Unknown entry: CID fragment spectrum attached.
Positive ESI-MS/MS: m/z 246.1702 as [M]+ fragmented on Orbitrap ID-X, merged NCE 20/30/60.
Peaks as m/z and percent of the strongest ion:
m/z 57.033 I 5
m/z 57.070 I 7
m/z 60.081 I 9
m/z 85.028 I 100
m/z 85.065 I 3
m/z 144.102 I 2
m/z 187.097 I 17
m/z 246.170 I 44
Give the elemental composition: C12H24NO4+. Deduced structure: CC(C)CC(=O)OC(CC(=O)O)C[N+](C)(C)C. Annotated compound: isovaleryl-l-carnitine. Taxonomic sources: Panax ginseng.
